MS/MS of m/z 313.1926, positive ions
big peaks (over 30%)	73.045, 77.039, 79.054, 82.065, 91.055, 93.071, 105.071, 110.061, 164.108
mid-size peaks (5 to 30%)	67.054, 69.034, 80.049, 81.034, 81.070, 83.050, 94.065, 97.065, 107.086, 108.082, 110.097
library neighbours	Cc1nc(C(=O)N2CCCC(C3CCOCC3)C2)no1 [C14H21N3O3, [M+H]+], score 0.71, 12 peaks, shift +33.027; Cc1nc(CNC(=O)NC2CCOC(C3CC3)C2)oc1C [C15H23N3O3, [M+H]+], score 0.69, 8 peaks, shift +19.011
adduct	[M+H]+
formula	C16H25FN2O3
smiles	NC(=O)C1CCOC1CC1CCN(C(=O)C2(F)CCC2)CC1
name	(2R,3R)-2-{[1-(1-fluorocyclobutanecarbonyl)piperidin-4-yl]methyl}oxolane-3-carboxamide
instrument	Bruker timsTOF Pro 2
collision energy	60 eV
ccs	166.5
